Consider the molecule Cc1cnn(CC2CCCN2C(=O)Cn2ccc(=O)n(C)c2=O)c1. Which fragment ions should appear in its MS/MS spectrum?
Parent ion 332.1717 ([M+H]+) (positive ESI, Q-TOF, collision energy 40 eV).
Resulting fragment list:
Peak m/z  I  annotation
82.029  472  C4H4NO+
84.081  197  C5H10N+
112.076  58  C6H10NO+
139.051  738  C6H7N2O2+
151.087  25
165.103  48
166.135  26  C9H16N3+
167.046  106  C7H7N2O3+
193.098  780
250.119  1000  C12H16N3O3+
